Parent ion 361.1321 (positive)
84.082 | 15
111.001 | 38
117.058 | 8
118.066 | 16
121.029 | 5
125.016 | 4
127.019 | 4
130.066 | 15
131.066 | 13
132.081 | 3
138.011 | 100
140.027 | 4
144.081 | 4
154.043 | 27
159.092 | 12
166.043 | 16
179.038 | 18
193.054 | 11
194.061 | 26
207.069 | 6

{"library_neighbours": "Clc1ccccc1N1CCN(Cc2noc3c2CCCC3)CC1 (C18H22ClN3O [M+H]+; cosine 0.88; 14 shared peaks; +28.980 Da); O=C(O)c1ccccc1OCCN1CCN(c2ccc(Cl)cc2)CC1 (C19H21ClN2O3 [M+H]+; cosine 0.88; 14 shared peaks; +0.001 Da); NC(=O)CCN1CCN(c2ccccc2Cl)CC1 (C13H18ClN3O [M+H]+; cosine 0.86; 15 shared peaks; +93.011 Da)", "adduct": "[M+H]+", "neutral_mass": "360.1241", "formula": "C19H21ClN2O3", "smiles": "O=C(O)c1ccccc1OCCN1CCN(c2ccccc2Cl)CC1", "name": "2-{2-[4-(2-chlorophenyl)piperazin-1-yl]ethoxy}benzoic acid", "instrument": "Bruker timsTOF Pro 2", "collision_energy": "60 eV", "ccs": "183.7"}
